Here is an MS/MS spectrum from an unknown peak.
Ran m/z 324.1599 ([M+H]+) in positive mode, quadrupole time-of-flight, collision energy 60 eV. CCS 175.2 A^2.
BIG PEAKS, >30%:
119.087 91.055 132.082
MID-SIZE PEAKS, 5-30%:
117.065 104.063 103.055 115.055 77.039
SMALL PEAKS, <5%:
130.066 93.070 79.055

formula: C20H21NO3
groups: carboxylic acid, amide, benzene ring
smiles: Cc1ccc(C)c(CC(=O)N2CCC(C(=O)O)c3ccccc32)c1
